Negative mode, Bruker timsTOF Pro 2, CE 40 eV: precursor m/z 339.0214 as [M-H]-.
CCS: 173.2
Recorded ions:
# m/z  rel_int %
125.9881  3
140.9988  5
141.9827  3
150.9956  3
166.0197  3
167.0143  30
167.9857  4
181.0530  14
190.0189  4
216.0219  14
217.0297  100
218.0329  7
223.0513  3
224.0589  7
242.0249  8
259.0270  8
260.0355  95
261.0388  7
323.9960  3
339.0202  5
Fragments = 323.9960 C13H9ClN2O4S-
Formula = C14H13ClN2O4S
Rdbe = 9
Smiles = COc1cc(S(=O)(=O)Nc2ccccc2C(N)=O)ccc1Cl
Name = 2-(4-chloro-3-methoxybenzenesulfonamido)benzamide
